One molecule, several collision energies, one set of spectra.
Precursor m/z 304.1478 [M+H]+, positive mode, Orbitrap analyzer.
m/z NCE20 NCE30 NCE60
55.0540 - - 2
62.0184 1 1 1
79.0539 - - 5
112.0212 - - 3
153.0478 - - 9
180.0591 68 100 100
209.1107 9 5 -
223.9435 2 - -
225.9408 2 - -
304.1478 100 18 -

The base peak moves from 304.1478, C16H22N3OS+, at the lowest energy to 180.0591, C8H10N3S+, at the highest.
{"fragments": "180.0591 C8H10N3S+", "formula": "C16H21N3OS", "smiles": "Cc1cc(C)c2sc(NC(=O)CCC3CCCC3)nc2n1"}
